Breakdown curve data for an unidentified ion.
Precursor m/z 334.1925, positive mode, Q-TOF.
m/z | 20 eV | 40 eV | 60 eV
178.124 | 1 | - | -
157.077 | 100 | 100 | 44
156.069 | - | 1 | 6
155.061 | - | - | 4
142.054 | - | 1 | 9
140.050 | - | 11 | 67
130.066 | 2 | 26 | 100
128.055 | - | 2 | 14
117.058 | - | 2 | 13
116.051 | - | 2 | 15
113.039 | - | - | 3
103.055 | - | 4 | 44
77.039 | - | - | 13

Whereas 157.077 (C10H9N2+) is the most intense fragment under gentle conditions, 130.066 (C9H8N+) prevails under harsh ones.
Adduct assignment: [M+H]+. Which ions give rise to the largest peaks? 157.077 C10H9N2+; 140.050 C10H6N+; 130.066 C9H8N+; 117.058 C8H7N+; 103.055 C8H7+; 77.039 C6H5+. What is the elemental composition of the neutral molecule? C21H23N3O. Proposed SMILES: c1ccc(-c2n[nH]cc2CNCC2CCOC2c2ccccc2)cc1.
